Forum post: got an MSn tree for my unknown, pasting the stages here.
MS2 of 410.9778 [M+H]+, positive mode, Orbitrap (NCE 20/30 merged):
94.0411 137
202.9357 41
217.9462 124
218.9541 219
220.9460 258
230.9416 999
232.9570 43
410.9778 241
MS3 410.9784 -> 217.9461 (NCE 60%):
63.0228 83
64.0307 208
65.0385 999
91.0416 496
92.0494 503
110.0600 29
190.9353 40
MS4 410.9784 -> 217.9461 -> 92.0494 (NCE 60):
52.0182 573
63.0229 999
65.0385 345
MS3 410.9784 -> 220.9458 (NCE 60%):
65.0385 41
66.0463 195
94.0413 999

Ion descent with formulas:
C14H12IN4OS+ -(C8H7N3OS)-> C6H5IN+
Based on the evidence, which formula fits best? C14H11IN4OS
Predicted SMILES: c1ccsc1-c1nnc(C(C)=O)n1Nc1ccc(I)cc1
